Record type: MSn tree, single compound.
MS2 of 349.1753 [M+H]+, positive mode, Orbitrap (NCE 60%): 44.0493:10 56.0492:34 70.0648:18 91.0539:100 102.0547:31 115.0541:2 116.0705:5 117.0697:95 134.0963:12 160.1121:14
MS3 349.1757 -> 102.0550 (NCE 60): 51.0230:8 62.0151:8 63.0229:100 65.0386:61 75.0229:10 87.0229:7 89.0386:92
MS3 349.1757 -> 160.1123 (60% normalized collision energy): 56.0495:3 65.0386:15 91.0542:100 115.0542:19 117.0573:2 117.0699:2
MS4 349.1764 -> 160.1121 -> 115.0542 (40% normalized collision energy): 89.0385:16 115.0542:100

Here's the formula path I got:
C18H25N2O5+ -(C14H17NO3)-> C4H8NO2+
C18H25N2O5+ -(C7H11NO5)-> C11H14N+ -(C2H7N)-> C9H7+
formula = C18H24N2O5
class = Organic acids and derivatives > Carboxylic acids and derivatives > Amino acids, peptides, and analogues
smiles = CC(NC(CCc1ccccc1)C(=O)O)C(=O)N1CCCC1C(=O)O
name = Enalaprilat
